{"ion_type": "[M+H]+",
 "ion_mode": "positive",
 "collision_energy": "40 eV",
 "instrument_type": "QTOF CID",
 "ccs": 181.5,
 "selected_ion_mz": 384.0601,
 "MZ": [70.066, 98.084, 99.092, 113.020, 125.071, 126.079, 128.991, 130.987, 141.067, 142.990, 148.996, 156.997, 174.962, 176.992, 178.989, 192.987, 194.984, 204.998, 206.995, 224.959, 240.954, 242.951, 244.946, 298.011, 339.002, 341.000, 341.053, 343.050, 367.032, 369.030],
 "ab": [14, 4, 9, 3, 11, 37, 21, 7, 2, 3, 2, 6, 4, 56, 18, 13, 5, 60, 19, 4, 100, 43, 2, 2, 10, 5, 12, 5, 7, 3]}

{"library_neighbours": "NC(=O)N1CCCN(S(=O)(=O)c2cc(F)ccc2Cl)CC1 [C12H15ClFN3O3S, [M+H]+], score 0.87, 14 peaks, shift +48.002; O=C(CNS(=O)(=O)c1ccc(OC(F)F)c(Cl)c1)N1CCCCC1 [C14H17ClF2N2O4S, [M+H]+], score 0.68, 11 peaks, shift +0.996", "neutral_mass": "383.0518", "candidate_formulas": "C13H16ClF2N3O4S (+2.6 ppm), C12H16F2N3O5PS (+3.1 ppm), C17H19ClNO3PS (+4.3 ppm), C11H15F6N3OS2 (-8.5 ppm), C15H4F3N9O (+9.7 ppm); 178 CHNOPSFCl formulas within 10 ppm", "formula": "C13H16ClF2N3O4S", "fragments": "341.053 C12H16ClF2N2O3S+, 240.954 C7H4ClF2O3S+, 128.991 C6H3ClF+, 126.079 C6H10N2O+, 70.066 C4H8N+", "neutral_losses": "CHNO (isocyanic acid) to 341.053", "smiles": "NC(=O)N1CCCN(S(=O)(=O)c2ccc(OC(F)F)c(Cl)c2)CC1", "name": "4-[3-chloro-4-(difluoromethoxy)benzenesulfonyl]-1,4-diazepane-1-carboxamide"}
